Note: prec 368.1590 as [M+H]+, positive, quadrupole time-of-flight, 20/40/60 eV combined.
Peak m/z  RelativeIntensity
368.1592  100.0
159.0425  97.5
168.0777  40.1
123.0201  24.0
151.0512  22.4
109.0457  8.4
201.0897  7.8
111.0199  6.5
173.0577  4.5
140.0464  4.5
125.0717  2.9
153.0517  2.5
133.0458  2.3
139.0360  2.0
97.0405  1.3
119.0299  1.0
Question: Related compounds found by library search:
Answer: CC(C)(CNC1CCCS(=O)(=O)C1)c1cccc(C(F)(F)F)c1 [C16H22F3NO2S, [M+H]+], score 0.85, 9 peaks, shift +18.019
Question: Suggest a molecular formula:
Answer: C18H20F3N3O2
Question: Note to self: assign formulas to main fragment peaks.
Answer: 168.0777 C7H10N3O2+, 159.0425 C8H6F3+, 123.0201 C5H3N2O2+
Question: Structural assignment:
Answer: CC(C)C(NC(=O)c1cnn2c1OCCC2)c1cccc(C(F)(F)F)c1
Question: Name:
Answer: N-{2-methyl-1-[3-(trifluoromethyl)phenyl]propyl}-5H,6H,7H-pyrazolo[3,2-b][1,3]oxazine-3-carboxamide
